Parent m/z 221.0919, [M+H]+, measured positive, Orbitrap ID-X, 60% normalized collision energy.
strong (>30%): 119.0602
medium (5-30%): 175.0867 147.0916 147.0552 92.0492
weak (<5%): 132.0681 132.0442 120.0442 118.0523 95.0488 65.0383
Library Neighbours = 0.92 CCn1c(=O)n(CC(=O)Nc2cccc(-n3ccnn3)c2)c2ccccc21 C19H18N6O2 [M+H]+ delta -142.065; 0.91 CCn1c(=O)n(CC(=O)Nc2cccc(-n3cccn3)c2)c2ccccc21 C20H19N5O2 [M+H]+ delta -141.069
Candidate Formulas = C9H14F2N2S (+0.2 ppm), C11H12N2O3 (-0.8 ppm), C6H13ClN6O (+3.1 ppm)
Formula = C11H12N2O3
Rdbe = 7
Smiles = CCn1c(=O)n(CC(=O)O)c2ccccc21
